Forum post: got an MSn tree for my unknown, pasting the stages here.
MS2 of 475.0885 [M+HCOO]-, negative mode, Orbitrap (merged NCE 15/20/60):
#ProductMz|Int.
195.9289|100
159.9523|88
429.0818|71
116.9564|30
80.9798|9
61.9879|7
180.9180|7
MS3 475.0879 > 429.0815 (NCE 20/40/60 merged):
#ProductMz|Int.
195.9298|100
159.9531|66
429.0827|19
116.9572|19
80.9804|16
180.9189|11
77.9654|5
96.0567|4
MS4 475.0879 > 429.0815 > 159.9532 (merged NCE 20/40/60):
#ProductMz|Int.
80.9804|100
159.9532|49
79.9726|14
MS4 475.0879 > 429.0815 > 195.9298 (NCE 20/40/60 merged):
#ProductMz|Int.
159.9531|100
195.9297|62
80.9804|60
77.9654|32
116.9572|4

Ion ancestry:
C18H24ClN4O5S2- -(CH2O2)-> C17H22ClN4O3S2- -(C13H20ClN3O)-> C4H2NO2S2-
C18H24ClN4O5S2- -(CH2O2)-> C17H22ClN4O3S2- -(C13H19N3O)-> C4H3ClNO2S2-
FORMULA: C17H23ClN4O3S2
SMILES: Cc1cc(NC(=O)C2CCN(S(=O)(=O)c3ccc(Cl)s3)CC2)n(C(C)C)n1
